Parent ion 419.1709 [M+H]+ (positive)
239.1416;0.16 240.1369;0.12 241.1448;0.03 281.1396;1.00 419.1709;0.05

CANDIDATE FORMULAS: C15H26N6O6S (+0.4 ppm), C23H22N4O4 (-1.2 ppm), C16H36ClN2O2PS2 (-1.9 ppm), C18H31ClN4OS2 (+2.0 ppm), C16H33ClFN2O3PS (+3.4 ppm); 77 CHNOPSFCl formulas within 5 ppm
FORMULA: C23H22N4O4
FRAGMENTS: 281.1396 C16H17N4O+
SMILES: O=C(COc1ccc2c(c1)OCO2)Nc1ccc(-c2ccc(N3CCCC3)nn2)cc1
INSTRUMENT: Orbitrap ID-X
COLLISION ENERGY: 45% (normalized)
